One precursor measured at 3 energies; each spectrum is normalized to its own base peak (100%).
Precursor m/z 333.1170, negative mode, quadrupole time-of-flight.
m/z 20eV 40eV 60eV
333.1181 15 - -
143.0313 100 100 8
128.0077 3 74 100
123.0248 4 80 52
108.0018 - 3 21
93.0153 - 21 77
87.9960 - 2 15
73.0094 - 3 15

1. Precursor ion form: [M-H]-
2. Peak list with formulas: 143.0313 C7H5F2O-; 123.0248 C7H4FO-
3. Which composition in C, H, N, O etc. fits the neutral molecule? C16H16F2N4O2
4. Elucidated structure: COc1cc(F)c(C(=O)Nc2cncnc2N2CCCC2)c(F)c1
